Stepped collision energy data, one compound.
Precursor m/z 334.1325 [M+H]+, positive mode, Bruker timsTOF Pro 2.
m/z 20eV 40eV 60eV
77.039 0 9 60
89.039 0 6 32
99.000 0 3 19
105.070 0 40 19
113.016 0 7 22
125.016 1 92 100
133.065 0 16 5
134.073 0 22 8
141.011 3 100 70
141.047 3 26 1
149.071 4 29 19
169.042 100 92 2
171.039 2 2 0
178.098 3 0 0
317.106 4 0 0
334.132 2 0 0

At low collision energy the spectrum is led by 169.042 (C9H10ClO+); at high energy, 125.016 (C7H6Cl+) takes over.
Question: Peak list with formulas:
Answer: 169.042 C9H10ClO+; 149.071 C8H9N2O+; 141.047 C8H10Cl+; 141.011 C7H6ClO+; 133.065 C9H9O+; 125.016 C7H6Cl+; 113.016 C6H6Cl+; 105.070 C8H9+
Question: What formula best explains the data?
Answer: C17H20ClN3O2
Question: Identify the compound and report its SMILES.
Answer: CCOc1cc(Cl)ccc1CNC(=O)c1cc(C2CC2)n(C)n1
